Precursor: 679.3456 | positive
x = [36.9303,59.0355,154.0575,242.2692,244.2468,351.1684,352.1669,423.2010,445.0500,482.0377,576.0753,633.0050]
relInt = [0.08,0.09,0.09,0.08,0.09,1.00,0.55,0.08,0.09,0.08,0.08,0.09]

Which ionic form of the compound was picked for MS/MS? [2M+Na]+
Neutral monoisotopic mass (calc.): 328.1787
State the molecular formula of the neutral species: C19H24N2O3
Q: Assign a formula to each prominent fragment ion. 351.1684 C19H24N2NaO3+
Propose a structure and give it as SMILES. CCCOc1nc2ccccc2cc1C(=O)N(C)CC1CC(O)C1
Which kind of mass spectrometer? Bruker timsTOF Pro 2
Collision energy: 60 eV
Collision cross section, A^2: 292.4
